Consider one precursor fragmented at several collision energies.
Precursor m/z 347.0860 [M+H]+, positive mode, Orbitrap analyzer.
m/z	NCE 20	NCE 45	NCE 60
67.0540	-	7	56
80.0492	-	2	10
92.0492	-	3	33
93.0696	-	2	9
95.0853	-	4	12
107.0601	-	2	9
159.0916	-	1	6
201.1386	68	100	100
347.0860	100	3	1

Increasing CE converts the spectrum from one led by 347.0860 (C16H20BrN4+) to one led by 201.1386 (C13H17N2+).
Q: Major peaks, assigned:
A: 201.1386 C13H17N2+; 95.0853 C7H11+; 92.0492 C6H6N+; 67.0540 C5H7+
Q: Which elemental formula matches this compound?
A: C16H19BrN4
Q: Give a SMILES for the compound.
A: Brc1cnn(C2CC3CCC(C2)N3Cc2ccncc2)c1
